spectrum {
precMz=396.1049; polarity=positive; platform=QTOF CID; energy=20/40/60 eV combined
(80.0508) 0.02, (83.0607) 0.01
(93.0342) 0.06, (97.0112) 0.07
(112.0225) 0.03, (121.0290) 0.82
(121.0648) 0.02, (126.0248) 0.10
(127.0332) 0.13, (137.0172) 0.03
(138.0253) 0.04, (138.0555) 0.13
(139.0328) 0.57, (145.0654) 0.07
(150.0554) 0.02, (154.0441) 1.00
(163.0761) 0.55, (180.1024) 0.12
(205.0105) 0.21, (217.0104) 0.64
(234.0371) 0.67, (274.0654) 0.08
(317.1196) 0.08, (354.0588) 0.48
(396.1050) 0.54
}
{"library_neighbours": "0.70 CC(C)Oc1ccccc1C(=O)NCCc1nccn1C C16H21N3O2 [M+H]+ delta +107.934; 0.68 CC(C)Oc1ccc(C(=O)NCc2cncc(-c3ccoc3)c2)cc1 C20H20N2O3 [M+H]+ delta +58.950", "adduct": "[M+H]+", "neutral_mass": "395.0973", "formula": "C17H21N3O4S2", "precursor_ion": "C17H22N3O4S2+", "fragments": "354.0588 C14H16N3O4S2+; 163.0761 C10H11O2+; 154.0441 C6H8N3S+; 139.0328 C6H7N2S+; 121.0290 C7H5O2+", "rdbe": "9", "smiles": "CC(C)Oc1ccccc1C(=O)N1CCc2nc(NS(C)(=O)=O)sc2C1", "name": "N-{5-[2-(propan-2-yloxy)benzoyl]-4H,5H,6H,7H-[1,3]thiazolo[5,4-c]pyridin-2-yl}methanesulfonamide"}
